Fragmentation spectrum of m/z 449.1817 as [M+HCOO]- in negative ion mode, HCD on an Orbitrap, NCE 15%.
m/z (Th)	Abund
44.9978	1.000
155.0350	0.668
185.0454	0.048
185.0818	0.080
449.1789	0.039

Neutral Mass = 404.1835
Formula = C22H28O7
Precursor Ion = C23H29O9-
Fragments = 155.0350 C7H7O4-; 44.9978 CHO2-
Smiles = COC(=O)C=CC=CC(=O)OC1C=C2COC(=O)C2(O)C2(C)CCCC(C)(C)C12
